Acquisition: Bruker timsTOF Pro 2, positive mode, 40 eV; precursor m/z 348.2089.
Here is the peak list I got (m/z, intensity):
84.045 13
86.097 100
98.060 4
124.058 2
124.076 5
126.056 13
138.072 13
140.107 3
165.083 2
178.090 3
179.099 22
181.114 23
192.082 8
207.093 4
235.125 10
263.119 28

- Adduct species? [M+H]+
- Formula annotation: C19H26FN3O2
- Write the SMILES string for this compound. Fc1ccccc1N1CCN(C(=O)C2CC(=O)N(CC(C)C)C2)CC1
- Molecule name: 4-[4-(2-fluorophenyl)piperazine-1-carbonyl]-1-(2-methylpropyl)pyrrolidin-2-one
